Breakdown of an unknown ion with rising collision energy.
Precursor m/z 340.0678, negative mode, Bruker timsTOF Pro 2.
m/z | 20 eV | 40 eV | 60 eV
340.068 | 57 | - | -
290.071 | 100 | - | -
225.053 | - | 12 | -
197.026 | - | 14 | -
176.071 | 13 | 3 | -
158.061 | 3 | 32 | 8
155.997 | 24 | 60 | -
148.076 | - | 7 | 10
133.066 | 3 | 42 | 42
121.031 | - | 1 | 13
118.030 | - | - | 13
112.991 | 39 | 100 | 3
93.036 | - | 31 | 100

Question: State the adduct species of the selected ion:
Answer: [M-H]-
Question: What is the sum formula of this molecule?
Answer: C15H14ClF2N3O2
Question: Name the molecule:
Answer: 5-chloro-N-{1-[2-(difluoromethoxy)phenyl]propyl}pyrimidine-4-carboxamide
Question: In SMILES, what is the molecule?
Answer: CCC(NC(=O)c1ncncc1Cl)c1ccccc1OC(F)F
